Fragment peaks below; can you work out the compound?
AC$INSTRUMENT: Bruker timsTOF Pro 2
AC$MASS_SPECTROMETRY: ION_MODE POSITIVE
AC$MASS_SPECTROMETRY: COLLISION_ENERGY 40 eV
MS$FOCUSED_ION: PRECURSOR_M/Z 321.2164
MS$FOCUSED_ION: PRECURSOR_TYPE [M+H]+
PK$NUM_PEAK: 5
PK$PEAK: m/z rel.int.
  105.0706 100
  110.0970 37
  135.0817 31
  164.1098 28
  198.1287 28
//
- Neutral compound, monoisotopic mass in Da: 320.2100
- Can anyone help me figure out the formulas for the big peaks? 198.1287 C14H16N+, 164.1098 C10H14NO+, 135.0817 C9H11O+, 110.0970 C7H12N+, 105.0706 C8H9+
- Write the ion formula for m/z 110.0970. C7H12N+
- Which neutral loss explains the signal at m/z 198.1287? C4H13NO3
- Provide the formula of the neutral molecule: C18H28N2O3
- Key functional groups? amide; alcohol; methoxy; tertiary amine; benzene ring; piperidine
- Translate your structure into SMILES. c1c(COC)cccc1CN1CCCC(O)(CC(=O)N(C)C)C1
